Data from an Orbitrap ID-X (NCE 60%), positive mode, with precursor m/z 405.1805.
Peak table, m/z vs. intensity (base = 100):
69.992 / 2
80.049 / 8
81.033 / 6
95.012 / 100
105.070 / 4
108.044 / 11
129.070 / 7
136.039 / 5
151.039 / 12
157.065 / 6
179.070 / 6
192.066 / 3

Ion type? [M+H]+. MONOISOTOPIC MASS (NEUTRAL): 404.1736. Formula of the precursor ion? C24H25N2O4+. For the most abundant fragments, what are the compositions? 157.065 C11H9O+; 129.070 C10H9+; 108.044 C6H6NO+; 95.012 C5H3O2+; 80.049 C5H6N+. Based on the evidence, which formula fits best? C24H24N2O4. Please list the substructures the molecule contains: amide, methoxy, benzene ring, indole, furan. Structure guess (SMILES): CCOc1ccc(C(CNC(=O)c2ccco2)c2c[nH]c3ccccc23)cc1OC.
